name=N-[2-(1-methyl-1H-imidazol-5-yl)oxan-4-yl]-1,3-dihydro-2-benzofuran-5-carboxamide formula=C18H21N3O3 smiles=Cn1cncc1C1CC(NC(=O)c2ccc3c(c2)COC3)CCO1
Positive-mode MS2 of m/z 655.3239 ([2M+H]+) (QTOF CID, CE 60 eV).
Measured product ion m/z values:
| idx | Peak m/z | norm. int. | Ion |
| :--- | :--- | :--- | :--- |
| 1 | 109.0764 | 20 | C6H9N2+ |
| 2 | 120.0436 | 2 | C7H6NO+ |
| 3 | 135.0925 | 12 | C8H11N2+ |
| 4 | 136.0959 | 7 |  |
| 5 | 165.1010 | 6 | C9H13N2O+ |
| 6 | 328.1669 | 100 | C18H22N3O3+ |
